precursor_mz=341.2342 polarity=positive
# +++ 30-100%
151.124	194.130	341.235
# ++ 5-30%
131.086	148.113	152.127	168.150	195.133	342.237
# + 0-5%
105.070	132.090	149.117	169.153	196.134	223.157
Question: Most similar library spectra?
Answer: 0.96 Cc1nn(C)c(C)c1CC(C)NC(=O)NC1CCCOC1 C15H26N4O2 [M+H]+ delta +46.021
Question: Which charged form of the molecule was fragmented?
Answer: [M+H]+
Question: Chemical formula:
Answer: C20H28N4O
Question: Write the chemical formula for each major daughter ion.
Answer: 194.130 C10H16N3O+, 168.150 C9H18N3+, 151.124 C9H15N2+, 148.113 C10H14N+, 131.086 C10H11+
Question: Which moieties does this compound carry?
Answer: urea, benzene ring, pyrazole
Question: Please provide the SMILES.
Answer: Cc1ccccc1C1CC1NC(=O)NC(C)Cc1c(C)nn(C)c1C
Question: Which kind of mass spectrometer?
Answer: Bruker timsTOF Pro 2
Question: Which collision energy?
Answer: 20 eV
Question: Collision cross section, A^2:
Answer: 185.4
